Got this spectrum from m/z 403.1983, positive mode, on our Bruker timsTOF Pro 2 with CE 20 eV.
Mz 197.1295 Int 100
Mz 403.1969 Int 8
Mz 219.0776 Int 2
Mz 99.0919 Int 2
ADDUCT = [M+H]+
CANDIDATE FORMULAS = C20H26N4O5 (+1.7 ppm), C20H35ClN2S2 (-5.0 ppm), C16H36FN2O2PS2 (-7.4 ppm), C18H33F3O2S2 (+9.0 ppm), C13H26ClF3N8O (+10.0 ppm); 103 CHNOPSFCl formulas within 10 ppm
FORMULA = C20H26N4O5
GROUPS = amide, methoxy, tertiary amine, benzene ring, piperazine
SMILES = COc1ccc(OCc2noc(CN3CCN(C(=O)C4CCCO4)CC3)n2)cc1
